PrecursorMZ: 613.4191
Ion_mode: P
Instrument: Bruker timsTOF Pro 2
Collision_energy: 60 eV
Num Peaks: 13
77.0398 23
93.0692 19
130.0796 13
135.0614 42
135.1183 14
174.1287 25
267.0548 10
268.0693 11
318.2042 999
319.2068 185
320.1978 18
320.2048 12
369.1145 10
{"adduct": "[2M+Na]+", "formula": "C17H29NO3", "smiles": "CCOC1CC(NC(=O)C2CCOCC2)C12CCCCC2"}
